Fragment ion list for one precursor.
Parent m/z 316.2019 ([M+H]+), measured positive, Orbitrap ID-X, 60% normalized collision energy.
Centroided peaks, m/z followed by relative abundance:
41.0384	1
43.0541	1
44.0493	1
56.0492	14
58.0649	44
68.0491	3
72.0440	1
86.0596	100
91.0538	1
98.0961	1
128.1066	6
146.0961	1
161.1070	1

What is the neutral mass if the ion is [M+H]+? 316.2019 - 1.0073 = 315.1946 Da.
11 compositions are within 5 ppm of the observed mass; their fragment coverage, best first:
C18H25N3O2 -0.2 ppm, 100%
C11H22FN9O +4.7 ppm, 100%
C8H23F2N9O2 +1.1 ppm, 98%
C15H26FN3O3 -3.8 ppm, 98%
Candidate C18H25N3O2 preferred (-0.2 ppm, RDBE 8); candidates such as C11H22FN9O achieve the same coverage only with more heteroatom kinds.
Proposed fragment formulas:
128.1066 C7H14NO+, loss of C11H12N2O
86.0596 C4H8NO+, loss of C14H18N2O
68.0491 C4H6N+, loss of C14H20N2O2
58.0649 C3H8N+, loss of C15H18N2O2
56.0492 C3H6N+, loss of C15H20N2O2
Give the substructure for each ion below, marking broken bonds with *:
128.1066 *C1CN(C(C)C)CCO1
86.0596 *C1CN(*)CCO1
58.0649 *N(*)C(C)C
56.0492 *N(*)C(C)C
All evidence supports C18H25N3O2 with the connectivity c1(-c2ccc(C(C)C)cc2)noc(C2CN(C(C)C)CCO2)n1.
